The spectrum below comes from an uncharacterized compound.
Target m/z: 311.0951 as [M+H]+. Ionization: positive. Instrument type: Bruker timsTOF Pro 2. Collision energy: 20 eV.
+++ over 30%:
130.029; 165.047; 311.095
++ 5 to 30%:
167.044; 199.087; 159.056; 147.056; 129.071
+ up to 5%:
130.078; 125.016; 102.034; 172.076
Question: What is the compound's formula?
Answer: C18H15ClN2O
Question: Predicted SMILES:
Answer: N#Cc1cccc(C(=O)N2CCCC2c2ccc(Cl)cc2)c1
Question: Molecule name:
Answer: 3-[2-(4-chlorophenyl)pyrrolidine-1-carbonyl]benzonitrile
